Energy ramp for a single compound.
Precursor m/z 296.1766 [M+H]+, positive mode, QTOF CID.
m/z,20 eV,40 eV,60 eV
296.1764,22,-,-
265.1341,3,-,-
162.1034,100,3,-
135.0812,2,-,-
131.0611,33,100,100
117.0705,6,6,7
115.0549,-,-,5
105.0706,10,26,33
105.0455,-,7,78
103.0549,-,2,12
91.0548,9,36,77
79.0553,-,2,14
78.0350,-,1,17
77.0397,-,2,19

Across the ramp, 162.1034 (C9H12N3+) is the base peak at the low end and 131.0611 (C8H7N2+) at the high end.
What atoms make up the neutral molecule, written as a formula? C18H21N3O. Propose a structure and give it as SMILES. CN(Cc1cn2ccccc2n1)C(CCO)c1ccccc1.
